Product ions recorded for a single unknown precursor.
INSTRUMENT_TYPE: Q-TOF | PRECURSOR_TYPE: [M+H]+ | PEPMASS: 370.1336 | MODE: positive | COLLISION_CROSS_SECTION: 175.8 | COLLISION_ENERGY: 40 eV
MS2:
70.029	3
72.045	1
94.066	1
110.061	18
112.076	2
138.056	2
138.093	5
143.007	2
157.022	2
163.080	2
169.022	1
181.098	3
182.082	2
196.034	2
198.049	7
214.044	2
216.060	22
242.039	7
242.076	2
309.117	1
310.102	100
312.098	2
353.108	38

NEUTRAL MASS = 369.1255
PRECURSOR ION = C17H22ClFN3O3+
FRAGMENTS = 353.108 C17H19ClFN2O3+; 310.102 C16H18ClFNO2+; 242.039 C11H10ClFNO2+; 216.060 C10H12ClFNO+; 198.049 C10H10ClFN+
NEUTRAL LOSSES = H3N (ammonia) to 353.108
FORMULA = C17H21ClFN3O3
RDBE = 8
GROUPS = amide, urea, benzene ring, piperidine, morpholine, aryl fluoride, aryl chloride
SMILES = NC(=O)N1CCC(C(=O)N2CCOC(c3ccc(F)c(Cl)c3)C2)CC1
NAME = 4-[2-(3-chloro-4-fluorophenyl)morpholine-4-carbonyl]piperidine-1-carboxamide
